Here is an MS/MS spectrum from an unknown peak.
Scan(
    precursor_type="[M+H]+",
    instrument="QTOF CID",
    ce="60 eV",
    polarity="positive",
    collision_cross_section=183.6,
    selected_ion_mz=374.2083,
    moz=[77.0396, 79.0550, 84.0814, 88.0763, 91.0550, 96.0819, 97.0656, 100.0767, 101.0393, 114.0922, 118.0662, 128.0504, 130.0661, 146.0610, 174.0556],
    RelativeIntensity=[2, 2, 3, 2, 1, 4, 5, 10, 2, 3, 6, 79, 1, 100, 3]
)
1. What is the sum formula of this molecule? C20H27N3O4
2. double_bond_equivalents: 9
3. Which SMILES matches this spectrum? O=C(CC1C(=O)Nc2ccccc21)NCC(C1CCOC1)N1CCOCC1
